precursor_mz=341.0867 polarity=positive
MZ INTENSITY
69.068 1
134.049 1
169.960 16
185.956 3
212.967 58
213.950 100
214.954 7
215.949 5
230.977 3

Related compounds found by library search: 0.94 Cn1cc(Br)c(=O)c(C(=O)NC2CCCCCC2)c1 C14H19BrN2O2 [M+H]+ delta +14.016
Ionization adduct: [M+H]+
Neutral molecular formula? C15H21BrN2O2
Peak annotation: 213.950 C7H5BrNO2+; 212.967 C7H6BrN2O+; 169.960 C6H5BrN+
Elucidated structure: Cn1cc(Br)c(=O)c(C(=O)NCC(C)(C)C2CCC2)c1
Instrument: Bruker timsTOF Pro 2
Energy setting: 40 eV
Collision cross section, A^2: 175.7
